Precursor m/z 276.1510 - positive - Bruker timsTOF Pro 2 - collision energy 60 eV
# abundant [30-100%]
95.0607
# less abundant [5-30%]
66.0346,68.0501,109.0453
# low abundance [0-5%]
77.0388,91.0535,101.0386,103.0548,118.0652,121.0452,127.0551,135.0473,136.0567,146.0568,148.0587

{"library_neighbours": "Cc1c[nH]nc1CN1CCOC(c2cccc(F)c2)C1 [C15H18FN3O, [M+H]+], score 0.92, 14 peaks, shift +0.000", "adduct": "[M+H]+", "candidate_formulas": "C15H18FN3O (+1.2 ppm), C8H15F2N9 (+6.8 ppm), C15H21N3S (-6.9 ppm); 12 CHNOPSFCl formulas within 10 ppm", "formula": "C15H18FN3O", "smiles": "Cc1n[nH]cc1CN1CCOC(c2cccc(F)c2)C1"}
